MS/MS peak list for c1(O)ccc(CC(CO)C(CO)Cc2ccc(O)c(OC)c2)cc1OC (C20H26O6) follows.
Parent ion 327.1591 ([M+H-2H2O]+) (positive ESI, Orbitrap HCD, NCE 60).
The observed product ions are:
103.0539:36 131.0488:24 137.0593:100
